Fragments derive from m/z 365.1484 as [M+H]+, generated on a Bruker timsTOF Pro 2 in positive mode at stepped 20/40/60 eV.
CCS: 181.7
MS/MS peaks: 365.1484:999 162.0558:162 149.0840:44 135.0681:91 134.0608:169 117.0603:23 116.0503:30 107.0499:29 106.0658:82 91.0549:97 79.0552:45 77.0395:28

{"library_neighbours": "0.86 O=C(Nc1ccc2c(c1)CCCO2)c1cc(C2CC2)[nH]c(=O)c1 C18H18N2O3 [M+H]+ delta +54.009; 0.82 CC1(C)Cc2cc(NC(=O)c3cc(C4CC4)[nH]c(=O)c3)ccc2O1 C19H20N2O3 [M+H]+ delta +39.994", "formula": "C19H19F3N2O2", "precursor_ion": "C19H20F3N2O2+", "fragments": "162.0558 C9H8NO2+; 135.0681 C8H9NO+", "rdbe": "10", "smiles": "O=C(NC(CCc1ccccc1)C(F)(F)F)c1cc(C2CC2)[nH]c(=O)c1"}
